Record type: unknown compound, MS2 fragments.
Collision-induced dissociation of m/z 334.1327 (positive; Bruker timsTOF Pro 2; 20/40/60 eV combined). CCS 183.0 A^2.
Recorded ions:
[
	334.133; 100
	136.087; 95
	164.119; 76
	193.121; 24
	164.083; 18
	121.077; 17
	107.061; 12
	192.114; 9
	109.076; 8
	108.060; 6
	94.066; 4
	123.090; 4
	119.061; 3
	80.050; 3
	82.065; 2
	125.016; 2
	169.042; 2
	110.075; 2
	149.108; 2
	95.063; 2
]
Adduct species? [M+H]+. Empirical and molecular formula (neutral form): C17H20ClN3O2. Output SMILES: Cc1cc(OC(C)C(=O)Nc2c3c(nn2C)CCC3)ccc1Cl.
